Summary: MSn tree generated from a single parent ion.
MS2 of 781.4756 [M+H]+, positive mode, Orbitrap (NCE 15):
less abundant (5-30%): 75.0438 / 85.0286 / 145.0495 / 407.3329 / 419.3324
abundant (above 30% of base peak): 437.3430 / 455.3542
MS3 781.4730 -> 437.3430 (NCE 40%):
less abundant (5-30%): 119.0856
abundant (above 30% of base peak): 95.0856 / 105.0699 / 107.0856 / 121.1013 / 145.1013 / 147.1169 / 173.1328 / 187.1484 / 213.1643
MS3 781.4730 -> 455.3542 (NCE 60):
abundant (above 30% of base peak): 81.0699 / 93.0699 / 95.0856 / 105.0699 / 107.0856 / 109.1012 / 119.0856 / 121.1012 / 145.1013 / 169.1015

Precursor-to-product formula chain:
C42H69O13+ -(C12H24O11)-> C30H45O2+
C42H69O13+ -(C12H22O10)-> C30H47O3+
Molecular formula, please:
C42H68O13
State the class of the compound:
Terpene glycosides
Predicted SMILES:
CC1OC(OC2CCC3(C)C(CCC4(C)C3C=CC35OCC6(CCC(C)(C)CC63)C(O)CC45C)C2(C)CO)C(O)C(OC2OC(CO)C(O)C(O)C2O)C1O
